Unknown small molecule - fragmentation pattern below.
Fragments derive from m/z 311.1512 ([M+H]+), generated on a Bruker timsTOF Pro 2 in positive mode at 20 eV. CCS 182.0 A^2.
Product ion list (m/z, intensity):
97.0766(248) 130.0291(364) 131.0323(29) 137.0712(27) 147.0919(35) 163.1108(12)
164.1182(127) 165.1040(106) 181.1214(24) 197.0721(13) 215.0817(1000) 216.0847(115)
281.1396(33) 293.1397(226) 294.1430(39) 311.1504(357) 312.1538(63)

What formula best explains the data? C17H18N4O2. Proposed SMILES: c1cc(C(=O)NC2CCOC2c2cnn(C)c2C)ccc1C#N.
